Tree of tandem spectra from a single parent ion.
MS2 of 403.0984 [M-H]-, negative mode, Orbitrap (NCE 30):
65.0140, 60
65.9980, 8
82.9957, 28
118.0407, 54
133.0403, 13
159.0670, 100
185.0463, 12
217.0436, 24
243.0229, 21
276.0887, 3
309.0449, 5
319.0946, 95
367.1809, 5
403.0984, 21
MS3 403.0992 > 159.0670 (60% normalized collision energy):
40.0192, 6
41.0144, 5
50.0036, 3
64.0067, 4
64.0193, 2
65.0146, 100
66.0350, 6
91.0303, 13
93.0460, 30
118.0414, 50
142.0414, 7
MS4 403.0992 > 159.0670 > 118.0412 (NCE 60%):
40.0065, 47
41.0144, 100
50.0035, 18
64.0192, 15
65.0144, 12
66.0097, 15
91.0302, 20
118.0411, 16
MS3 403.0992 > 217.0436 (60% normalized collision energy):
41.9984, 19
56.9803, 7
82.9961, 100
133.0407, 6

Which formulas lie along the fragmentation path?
C20H15N6O2S- -(C9H6N4O)-> C11H9N2OS-
Formula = C20H16N6O2S
Smiles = Nc1c(C(=O)Nc2cccc(NC(=O)c3cccs3)c2)cnn1-c1ccccn1
